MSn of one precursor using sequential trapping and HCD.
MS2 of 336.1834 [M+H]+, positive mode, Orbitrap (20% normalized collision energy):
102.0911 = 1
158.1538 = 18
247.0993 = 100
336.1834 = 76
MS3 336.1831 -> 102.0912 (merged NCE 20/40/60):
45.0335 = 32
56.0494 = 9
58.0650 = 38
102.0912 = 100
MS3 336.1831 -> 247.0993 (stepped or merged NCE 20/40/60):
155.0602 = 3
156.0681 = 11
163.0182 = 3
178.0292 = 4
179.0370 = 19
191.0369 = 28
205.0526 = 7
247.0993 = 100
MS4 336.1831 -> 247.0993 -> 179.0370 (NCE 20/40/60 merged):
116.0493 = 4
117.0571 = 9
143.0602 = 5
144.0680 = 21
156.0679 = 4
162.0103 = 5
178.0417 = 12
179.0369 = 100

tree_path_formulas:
C18H27ClN3O+ -(C13H15ClN2)-> C5H12NO+
C18H27ClN3O+ -(C4H11NO)-> C14H16ClN2+ -(C5H8)-> C9H8ClN2+
{"formula": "C18H26ClN3O", "name": "Hydroxychloroquine", "smiles": "CCN(CCO)CCCC(C)Nc1ccnc2cc(Cl)ccc12"}
